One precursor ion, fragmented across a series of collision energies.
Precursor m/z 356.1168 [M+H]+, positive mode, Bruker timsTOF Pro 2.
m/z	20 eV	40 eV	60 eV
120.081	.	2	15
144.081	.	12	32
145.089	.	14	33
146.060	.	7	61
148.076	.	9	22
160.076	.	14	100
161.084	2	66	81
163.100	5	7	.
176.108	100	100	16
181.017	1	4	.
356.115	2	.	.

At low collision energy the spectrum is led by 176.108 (C11H14NO+); at high energy, 160.076 (C10H10NO+) takes over.
1. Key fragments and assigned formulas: 176.108 C11H14NO+; 160.076 C10H10NO+; 148.076 C9H10NO+; 146.060 C9H8NO+; 145.089 C10H11N+; 144.081 C10H10N+; 120.081 C8H10N+
2. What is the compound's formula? C19H18ClN3O2
3. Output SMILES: COc1ccc2c(c1NCc1nnc(-c3ccccc3Cl)o1)CCC2
